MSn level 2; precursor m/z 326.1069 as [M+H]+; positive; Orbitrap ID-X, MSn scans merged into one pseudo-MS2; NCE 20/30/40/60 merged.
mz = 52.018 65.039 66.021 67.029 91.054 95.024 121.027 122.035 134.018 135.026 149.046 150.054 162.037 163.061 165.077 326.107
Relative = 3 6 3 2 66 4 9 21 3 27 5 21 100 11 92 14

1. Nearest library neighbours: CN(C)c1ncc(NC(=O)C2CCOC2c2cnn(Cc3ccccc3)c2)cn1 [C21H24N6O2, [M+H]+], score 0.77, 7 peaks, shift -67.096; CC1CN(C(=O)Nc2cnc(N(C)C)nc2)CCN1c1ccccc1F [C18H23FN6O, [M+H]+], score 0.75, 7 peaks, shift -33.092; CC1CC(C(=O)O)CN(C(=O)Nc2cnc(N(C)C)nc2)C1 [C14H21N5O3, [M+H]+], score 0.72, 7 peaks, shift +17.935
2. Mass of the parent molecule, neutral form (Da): 325.0997
3. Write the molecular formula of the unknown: C16H15N5OS
4. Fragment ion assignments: 165.077 C7H9N4O+; 163.061 C7H7N4O+; 162.037 C9H8NS+; 150.054 C6H6N4O+; 122.035 C5H4N3O+
5. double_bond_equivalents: 12
6. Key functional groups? amide, benzene ring, thiazole, pyrimidine
7. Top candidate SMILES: c1ccccc1-c1csc(C(=O)Nc2cnc(N(C)C)nc2)n1
